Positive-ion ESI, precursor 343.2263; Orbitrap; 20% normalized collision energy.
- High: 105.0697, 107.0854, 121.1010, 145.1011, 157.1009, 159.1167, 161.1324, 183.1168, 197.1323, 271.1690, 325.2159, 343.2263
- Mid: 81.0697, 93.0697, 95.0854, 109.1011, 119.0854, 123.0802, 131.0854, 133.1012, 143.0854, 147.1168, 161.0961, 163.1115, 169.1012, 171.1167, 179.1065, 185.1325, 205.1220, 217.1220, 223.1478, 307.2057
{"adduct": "[M+H-H2O]+", "formula": "C22H32O4", "smiles": "CC#CCC(C)C(O)C=CC1C(O)CC2CC(=CCCCC(=O)O)CC21", "name": "Iloprost"}
